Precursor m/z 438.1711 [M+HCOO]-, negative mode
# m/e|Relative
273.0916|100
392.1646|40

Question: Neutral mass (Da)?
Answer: 393.1722
Question: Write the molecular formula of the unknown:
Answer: C19H27N3O4S
Question: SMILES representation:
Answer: Cc1ccc(N2CC(C(=O)NC3CCN(S(=O)(=O)CC)CC3)CC2=O)cc1
Question: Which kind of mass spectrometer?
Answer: Bruker timsTOF Pro 2
Question: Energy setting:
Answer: 20 eV
Question: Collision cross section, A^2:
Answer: 207.1
